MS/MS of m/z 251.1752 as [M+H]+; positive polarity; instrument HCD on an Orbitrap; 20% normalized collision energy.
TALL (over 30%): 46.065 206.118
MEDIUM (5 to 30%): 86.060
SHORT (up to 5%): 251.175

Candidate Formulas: C14H22N2O2 (-0.8 ppm), C9H23ClN6 (+2.6 ppm), C7H22N8S (-3.6 ppm)
Formula: C14H22N2O2
Fragments: 206.118 C12H16NO2+, 86.060 C4H8NO+, 46.065 C2H8N+
Neutral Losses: C2H7N (dimethylamine or ethylamine) to 206.118
Class: Benzene and substituted derivatives / Phenoxy compounds
Groups: tertiary amine, carbamate, benzene ring
Smiles: CCN(C)C(=O)Oc1cccc(C(C)N(C)C)c1
Name: rivastigmine
